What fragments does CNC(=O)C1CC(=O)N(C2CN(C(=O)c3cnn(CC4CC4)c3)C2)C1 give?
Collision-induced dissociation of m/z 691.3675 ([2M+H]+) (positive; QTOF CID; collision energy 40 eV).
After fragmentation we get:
strong (>30%): 346.1888
medium (5-30%): 149.0716 181.0978 199.1085
weak (<5%): 178.0971 204.1136
